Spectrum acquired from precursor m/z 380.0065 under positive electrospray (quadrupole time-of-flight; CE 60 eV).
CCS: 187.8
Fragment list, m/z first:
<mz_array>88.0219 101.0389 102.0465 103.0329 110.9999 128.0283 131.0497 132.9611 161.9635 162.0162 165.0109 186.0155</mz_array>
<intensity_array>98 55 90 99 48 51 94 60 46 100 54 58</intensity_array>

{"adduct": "[M+H]+", "formula": "C13H15Cl2N3O2S2", "smiles": "CCNc1nnc(SCC(O)COc2ccc(Cl)cc2Cl)s1"}
